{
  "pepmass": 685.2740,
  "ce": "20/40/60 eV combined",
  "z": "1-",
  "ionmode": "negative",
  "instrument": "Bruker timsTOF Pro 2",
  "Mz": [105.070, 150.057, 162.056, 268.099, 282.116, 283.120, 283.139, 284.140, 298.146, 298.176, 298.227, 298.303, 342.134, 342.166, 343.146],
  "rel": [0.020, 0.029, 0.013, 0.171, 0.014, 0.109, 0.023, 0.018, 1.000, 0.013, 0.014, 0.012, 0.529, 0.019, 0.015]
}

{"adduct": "[2M-H]-", "formula": "C19H21NO5", "groups": "carboxylic acid, amide, methoxy, benzene ring", "smiles": "COc1ccc(C(NC(=O)c2ccc(C)cc2C)C(=O)O)c(OC)c1"}
